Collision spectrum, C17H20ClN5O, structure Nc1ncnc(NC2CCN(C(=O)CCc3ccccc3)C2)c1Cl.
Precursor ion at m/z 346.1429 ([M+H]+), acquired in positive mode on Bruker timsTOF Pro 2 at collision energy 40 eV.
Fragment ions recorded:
# peak_mz I
70.066 0.11
79.056 0.02
91.055 0.20
103.055 0.02
105.070 0.51
142.018 0.03
145.028 0.26
169.028 0.64
182.036 0.02
183.044 0.05
185.060 0.17
186.055 0.07
197.060 0.73
214.086 1.00
346.143 0.10
Ion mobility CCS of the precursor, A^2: 171.6
